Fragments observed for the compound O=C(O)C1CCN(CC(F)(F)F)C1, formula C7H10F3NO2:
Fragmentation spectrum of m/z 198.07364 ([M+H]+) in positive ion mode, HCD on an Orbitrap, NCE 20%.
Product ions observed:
- 112.03697 <2.1>
- 150.05248 <2.4>
- 152.06815 <34.7>
- 180.06318 <12.8>
- 198.07359 <100.0>
